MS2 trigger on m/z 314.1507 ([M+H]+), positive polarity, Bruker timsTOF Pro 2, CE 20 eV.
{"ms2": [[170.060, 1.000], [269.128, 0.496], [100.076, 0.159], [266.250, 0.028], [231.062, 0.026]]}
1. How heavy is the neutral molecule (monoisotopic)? 313.1426
2. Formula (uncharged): C17H19N3O3
3. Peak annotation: 269.128 C16H17N2O2+, 170.060 C11H8NO+, 100.076 C5H10NO+
4. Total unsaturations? 10
5. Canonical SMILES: COC1CC(C(N)=O)N(C(=O)c2ccc(-c3ccccc3)[nH]2)C1
6. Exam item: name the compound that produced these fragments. (2S,4S)-4-methoxy-1-(5-phenyl-1H-pyrrole-2-carbonyl)pyrrolidine-2-carboxamide
